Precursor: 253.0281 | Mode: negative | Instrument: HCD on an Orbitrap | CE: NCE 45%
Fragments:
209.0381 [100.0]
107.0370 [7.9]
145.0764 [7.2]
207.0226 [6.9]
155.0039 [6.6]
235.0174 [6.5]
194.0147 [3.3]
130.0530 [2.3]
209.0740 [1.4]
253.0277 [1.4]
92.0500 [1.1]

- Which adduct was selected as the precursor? [M-H]-
- Neutral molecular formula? C10H10N2O4S
- Annotated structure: O=C(O)CCC1=NS(=O)(=O)c2ccccc2N1
